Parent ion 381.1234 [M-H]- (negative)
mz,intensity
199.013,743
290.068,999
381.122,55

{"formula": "C24H18N2O3", "groups": "nitrile; benzene ring; pyridine", "smiles": "N#Cc1c[nH]c2cc(OCc3ccccc3)c(OCc3ccccc3)cc2c1=O", "instrument": "Orbitrap ID-X", "collision_energy": "NCE 20%"}
